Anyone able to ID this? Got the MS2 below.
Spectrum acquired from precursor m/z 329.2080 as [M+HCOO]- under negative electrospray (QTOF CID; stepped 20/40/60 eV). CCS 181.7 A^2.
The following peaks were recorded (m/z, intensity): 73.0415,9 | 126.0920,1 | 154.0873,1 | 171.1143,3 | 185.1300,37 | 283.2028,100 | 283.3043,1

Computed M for [M+HCOO]-: 329.2080 - 44.9982 = 284.2098
5 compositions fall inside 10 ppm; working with C15H28N2O3 (-0.7 ppm; RDBE 3).
Product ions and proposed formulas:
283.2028 C15H27N2O3-, loss of formic acid from the adduct (CH2O2)
185.1300 C9H17N2O2-, loss of C7H12O3
171.1143 C8H15N2O2-, loss of C8H14O3
73.0415 C2H5N2O-, loss of C14H24O4
Interpreted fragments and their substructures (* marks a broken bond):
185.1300 *NCC(=O)NC1CCCCC1CO
171.1143 *NC(=O)CNC(=O)CC(C)(C)C
73.0415 *NCC(=O)N*
So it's CC(C)(C)CC(=O)NCC(=O)NC1CCCCC1CO, which fits C15H28N2O3.
Stereochemistry: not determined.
